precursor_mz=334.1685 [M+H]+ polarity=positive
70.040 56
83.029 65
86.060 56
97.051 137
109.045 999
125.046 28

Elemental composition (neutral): C16H20FN5O2. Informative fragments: 109.045 = fluorobenzyl. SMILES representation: CCC(C(=O)Nc1ncn(CC(=O)N(C)C)n1)c1ccc(F)cc1. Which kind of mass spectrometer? Bruker timsTOF Pro 2. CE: 60 eV. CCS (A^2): 185.3.
